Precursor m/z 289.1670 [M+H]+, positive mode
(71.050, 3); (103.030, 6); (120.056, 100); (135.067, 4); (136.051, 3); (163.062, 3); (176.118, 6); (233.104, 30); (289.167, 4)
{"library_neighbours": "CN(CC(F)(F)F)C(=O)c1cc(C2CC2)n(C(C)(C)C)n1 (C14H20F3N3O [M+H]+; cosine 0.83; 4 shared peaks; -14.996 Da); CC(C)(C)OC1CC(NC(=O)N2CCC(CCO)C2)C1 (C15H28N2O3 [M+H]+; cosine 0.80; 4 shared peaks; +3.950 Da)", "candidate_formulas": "C12H21FN4O3 (-0.2 ppm), C7H22ClFN8O (+2.8 ppm), C15H20N4O2 (+3.8 ppm), C14H24O6 (+8.5 ppm), C12H21F5N2 (-9.6 ppm); 17 CHNOPSFCl formulas within 10 ppm", "formula": "C15H20N4O2", "fragments": "233.104 C11H13N4O2+; 120.056 C6H6N3+; 103.030 C6H3N2+", "name": "N-(2-methylpropyl)-5-{5-[(2S)-oxolan-2-yl]-1,2,4-oxadiazol-3-yl}pyridin-2-amine", "smiles": "c1nc(NCC(C)C)ccc1-c1noc(C2CCCO2)n1", "instrument": "Bruker timsTOF Pro 2", "collision_energy": "40 eV"}
